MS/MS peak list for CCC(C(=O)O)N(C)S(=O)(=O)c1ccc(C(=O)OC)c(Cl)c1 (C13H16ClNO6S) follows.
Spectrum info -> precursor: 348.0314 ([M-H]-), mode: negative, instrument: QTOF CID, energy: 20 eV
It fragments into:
BIG PEAKS: [232.9682 261.9955]
MID-SIZE PEAKS: [185.0011 348.0332 169.0064 198.0329]
SMALL PEAKS: [141.0110 111.0007]
